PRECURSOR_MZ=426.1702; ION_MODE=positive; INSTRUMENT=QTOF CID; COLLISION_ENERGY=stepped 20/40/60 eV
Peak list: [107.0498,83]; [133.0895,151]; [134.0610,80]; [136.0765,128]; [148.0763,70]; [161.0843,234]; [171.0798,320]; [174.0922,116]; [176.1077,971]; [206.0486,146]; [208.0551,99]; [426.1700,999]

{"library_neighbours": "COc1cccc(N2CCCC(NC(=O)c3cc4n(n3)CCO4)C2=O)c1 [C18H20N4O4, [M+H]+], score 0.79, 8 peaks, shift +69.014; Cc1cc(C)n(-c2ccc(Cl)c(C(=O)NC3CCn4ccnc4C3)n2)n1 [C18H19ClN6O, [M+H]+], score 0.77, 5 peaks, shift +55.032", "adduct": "[M+H]+", "candidate_formulas": "C14H26Cl2FN9O (+1.8 ppm), C22H24ClN5O2 (+2.5 ppm), C19H28ClN5O2S (-5.4 ppm), C15H20F5N7O2 (+7.2 ppm); 158 CHNOPSFCl formulas within 10 ppm", "formula": "C22H24ClN5O2", "rdbe": "13", "smiles": "COc1cccc(N2CCC(NC(=O)c3nc(-n4nc(C)cc4C)ccc3Cl)C2)c1", "name": "3-chloro-6-(3,5-dimethyl-1H-pyrazol-1-yl)-N-[1-(3-methoxyphenyl)pyrrolidin-3-yl]pyridine-2-carboxamide"}
